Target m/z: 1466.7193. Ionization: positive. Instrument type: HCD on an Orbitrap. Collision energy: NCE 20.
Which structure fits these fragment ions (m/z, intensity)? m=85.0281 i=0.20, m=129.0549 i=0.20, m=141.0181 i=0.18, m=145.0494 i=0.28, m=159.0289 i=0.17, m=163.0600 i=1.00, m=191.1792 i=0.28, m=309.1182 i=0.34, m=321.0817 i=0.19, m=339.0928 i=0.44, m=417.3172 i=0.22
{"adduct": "[M+NH4]+", "neutral_mass": "1448.6824", "precursor_ion": "C69H112NO32+", "formula": "C69H108O32", "groups": "carboxylic acid, ester, alcohol, glycoside", "smiles": "CC=C(C)C(=O)OC1C(OC(=O)C(C)=CC)C23C(O)CC4(C)C5(C)CCC6C(C)(C)C(OC7OC(C(=O)O)C(O)C(OC8OC(CO)C(O)C(O)C8OC8OC(C)C(O)C(O)C8OC8OCC(O)C(O)C8O)C7OC7OC(CO)C(O)C(O)C7O)CCC6(C)C5CCC4(OC2O)C3CC1(C)C", "main_genus": "Maesa"}
